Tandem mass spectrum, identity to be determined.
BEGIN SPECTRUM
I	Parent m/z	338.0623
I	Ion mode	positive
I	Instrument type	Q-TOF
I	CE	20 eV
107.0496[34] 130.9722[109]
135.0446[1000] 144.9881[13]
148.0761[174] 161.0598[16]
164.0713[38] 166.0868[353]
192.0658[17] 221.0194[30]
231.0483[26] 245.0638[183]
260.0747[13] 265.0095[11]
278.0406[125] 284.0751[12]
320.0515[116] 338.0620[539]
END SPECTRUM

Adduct [M+H]+ -> M = 338.0623 - 1.0073 = 337.0550 Da
Accurate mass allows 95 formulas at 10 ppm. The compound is C16H16ClNO3S (+3.2 ppm, 9 rings plus double bonds).
Identify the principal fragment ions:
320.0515 C16H15ClNO2S+, loss of water (H2O)
278.0406 C14H13ClNOS+, loss of C2H4O2
166.0868 C9H12NO2+, loss of C7H5ClOS
164.0713 C9H10NO2+, loss of C7H7ClOS
148.0761 C9H10NO+, loss of C7H7ClO2S
135.0446 C8H7O2+, loss of C8H10ClNOS
130.9722 C5H4ClS+, loss of C11H13NO3
The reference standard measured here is 4-{[3-(5-chlorothiophen-2-yl)-N-methylpropanamido]methyl}benzoic acid, C16H16ClNO3S, CN(Cc1ccc(C(=O)O)cc1)C(=O)CCc1ccc(Cl)s1.
